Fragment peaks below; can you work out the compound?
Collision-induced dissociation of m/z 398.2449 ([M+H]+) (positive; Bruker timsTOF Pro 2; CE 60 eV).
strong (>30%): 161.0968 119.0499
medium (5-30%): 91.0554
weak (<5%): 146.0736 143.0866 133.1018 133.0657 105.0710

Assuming [M+H]+, what neutral mass results? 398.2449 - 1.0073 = 397.2376 Da.
formula_candidates=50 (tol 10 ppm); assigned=C23H31N3O3; error=+2.7 ppm; rdbe=10
Key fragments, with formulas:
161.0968 C11H13O+, loss of C12H19N3O2
133.0657 C9H9O+, loss of C14H23N3O2
119.0499 C8H7O+, loss of C15H25N3O2
105.0710 C8H9+, loss of C15H23N3O3
91.0554 C7H7+, loss of C16H25N3O3; benzyl/tropylium
Annotated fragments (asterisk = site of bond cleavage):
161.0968 *Cc1cccc2c1OC(C)(C)C2
ID: CC1(C)Cc2cccc(CN3CCCCC3c3nnc(C4CCOCC4)o3)c2O1  FORMULA: C23H31N3O3
